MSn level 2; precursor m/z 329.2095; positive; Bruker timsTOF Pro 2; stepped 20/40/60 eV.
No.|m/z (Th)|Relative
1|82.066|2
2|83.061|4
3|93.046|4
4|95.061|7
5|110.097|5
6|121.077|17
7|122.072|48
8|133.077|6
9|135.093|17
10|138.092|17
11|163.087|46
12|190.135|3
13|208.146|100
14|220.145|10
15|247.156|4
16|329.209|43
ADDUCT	[M+H]+
NEUTRAL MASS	328.2012
CANDIDATE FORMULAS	C16H28F4O2 (-1.0 ppm), C17H24N6O (+3.2 ppm), C21H28O3 (-4.9 ppm), C11H29ClN6O3 (+9.9 ppm); 24 CHNOPSFCl formulas within 10 ppm
FORMULA	C17H24N6O
PRECURSOR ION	C17H25N6O+
SMILES	CCN1C(=O)CCC(CNc2ncc(C)cn2)C1c1nccn1C
